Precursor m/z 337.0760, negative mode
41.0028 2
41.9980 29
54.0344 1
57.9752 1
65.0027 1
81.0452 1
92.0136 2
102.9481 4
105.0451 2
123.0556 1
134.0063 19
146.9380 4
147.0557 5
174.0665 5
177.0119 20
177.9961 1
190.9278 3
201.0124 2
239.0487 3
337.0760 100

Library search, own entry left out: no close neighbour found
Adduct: [M-H]-
Formulas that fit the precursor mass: C17H14N4O2S (-1.4 ppm), C10H19F4N2O2PS (-2.4 ppm), C11H19ClF4N2OS (-3.0 ppm); 48 CHNOPSFCl formulas within 5 ppm
So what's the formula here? C17H14N4O2S
Best-matching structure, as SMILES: Cn1nccc1-c1ccc(CNC(=O)c2ccc3ncsc3c2)o1
Instrument: Orbitrap ID-X
Energy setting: stepped or merged NCE 20/45/60
